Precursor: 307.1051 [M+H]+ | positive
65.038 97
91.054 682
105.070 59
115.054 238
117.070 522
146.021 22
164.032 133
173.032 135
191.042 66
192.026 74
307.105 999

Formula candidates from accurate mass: C14H10N8O (+0.2 ppm), C16H13F3N2O (-0.6 ppm), C8H20FN2O7P (-4.5 ppm); 25 CHNOPSFCl formulas within 5 ppm
What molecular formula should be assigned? C16H13F3N2O
SMILES: FC(F)(F)c1ccc(C2=NC(Cc3ccccc3)CO2)nc1
Exam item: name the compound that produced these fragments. (S)-4-Benzyl-2-(5-(trifluoromethyl)pyridin-2-yl)-4,5-dihydrooxazole
MS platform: Orbitrap ID-X, MSn scans merged into one pseudo-MS2
Collision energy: stepped or merged NCE 15/20/30/40/60
